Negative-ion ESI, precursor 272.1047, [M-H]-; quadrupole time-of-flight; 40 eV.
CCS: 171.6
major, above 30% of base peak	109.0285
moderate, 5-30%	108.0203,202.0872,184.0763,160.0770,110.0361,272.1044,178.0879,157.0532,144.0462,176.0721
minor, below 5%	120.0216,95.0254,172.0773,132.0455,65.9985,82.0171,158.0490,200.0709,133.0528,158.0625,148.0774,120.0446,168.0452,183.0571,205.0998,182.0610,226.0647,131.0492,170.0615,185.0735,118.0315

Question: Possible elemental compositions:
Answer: C14H15N3O3 (+2.3 ppm), C12H20NO4P (-3.7 ppm), C13H20ClNO3 (-4.4 ppm), C14H15F4N (-7.6 ppm); 24 CHNOPSFCl formulas within 10 ppm
Question: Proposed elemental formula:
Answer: C14H15N3O3
Question: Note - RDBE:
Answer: 9
Question: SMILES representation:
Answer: Oc1cc(NCc2ccc3c(c2)OCCCO3)ncn1
